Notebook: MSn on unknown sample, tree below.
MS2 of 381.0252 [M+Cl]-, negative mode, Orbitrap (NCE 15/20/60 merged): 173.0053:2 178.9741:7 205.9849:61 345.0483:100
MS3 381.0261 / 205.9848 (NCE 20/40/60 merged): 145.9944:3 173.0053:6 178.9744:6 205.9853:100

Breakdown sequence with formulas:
C15H14ClN4O2S2-, minus C7H10ClNO2 gives C8H4N3S2-
{"formula": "C15H14N4O2S2", "smiles": "C=CC1OCCC1NC(=O)Nc1nc2ccc3scnc3c2s1"}
